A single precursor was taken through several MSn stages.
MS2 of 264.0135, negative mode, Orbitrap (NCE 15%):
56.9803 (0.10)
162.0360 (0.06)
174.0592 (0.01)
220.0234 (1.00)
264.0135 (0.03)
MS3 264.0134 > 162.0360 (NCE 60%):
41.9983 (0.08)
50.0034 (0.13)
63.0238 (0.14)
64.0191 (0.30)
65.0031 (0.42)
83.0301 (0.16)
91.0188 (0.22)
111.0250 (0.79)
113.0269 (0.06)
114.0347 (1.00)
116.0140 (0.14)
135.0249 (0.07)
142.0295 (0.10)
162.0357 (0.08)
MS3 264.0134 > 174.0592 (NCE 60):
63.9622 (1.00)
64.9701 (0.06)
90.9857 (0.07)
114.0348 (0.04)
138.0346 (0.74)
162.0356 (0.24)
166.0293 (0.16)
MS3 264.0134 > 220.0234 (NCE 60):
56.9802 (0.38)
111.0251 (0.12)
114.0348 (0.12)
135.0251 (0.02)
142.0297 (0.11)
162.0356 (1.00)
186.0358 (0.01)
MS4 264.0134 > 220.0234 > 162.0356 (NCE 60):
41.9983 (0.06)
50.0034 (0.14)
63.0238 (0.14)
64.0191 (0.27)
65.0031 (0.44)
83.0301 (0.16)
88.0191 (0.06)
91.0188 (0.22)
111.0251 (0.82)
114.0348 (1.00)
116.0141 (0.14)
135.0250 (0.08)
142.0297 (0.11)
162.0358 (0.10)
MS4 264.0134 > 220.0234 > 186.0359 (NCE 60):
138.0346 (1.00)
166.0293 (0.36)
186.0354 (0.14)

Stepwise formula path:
C12H7FNO3S- -(CO2)-> C11H7FNOS- -(C2H2S)-> C9H5FNO-
C12H7FNO3S- -(CO2)-> C11H7FNOS- -(H2S)-> C11H5FNO-
1. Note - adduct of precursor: [M-H]-
2. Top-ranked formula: C12H8FNO3S
3. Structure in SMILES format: O=C(O)c1cnc(C=Cc2ccc(O)c(F)c2)s1
